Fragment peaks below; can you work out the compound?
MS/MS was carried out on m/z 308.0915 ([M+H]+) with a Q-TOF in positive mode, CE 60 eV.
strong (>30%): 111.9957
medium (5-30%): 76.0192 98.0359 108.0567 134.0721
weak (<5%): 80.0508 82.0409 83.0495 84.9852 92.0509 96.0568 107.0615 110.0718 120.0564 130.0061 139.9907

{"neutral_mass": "307.0836", "fragments": "139.9907 C6H3ClNO+, 134.0721 C7H8N3+, 111.9957 C5H3ClN+, 98.0359 C3H4N3O+, 96.0568 C4H6N3+, 80.0508 C5H6N+, 76.0192 C5H2N+", "formula": "C13H14ClN5O2", "smiles": "O=C(NCC1CCC(c2ncn[nH]2)O1)c1ncccc1Cl"}
